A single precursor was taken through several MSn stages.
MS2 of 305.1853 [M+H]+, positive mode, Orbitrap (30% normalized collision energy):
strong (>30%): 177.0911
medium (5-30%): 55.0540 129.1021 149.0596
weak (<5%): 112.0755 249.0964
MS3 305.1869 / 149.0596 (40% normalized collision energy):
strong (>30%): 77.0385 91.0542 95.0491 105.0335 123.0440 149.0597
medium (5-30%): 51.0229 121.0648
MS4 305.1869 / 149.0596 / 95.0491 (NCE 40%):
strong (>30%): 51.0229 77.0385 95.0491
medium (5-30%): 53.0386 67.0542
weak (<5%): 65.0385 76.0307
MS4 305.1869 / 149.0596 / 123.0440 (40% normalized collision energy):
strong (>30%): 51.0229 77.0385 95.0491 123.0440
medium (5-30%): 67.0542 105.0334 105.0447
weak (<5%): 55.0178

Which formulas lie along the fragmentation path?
C17H25N2O3+, minus C8H16N2O gives C9H9O2+, minus C3H2O gives C6H7O+
C17H25N2O3+, minus C8H16N2O gives C9H9O2+, minus C2H2 gives C7H7O2+
1. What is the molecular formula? C17H24N2O3
2. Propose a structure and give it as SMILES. CCC(NC(=O)C1CCCNC1)c1ccc2c(c1)OCCO2
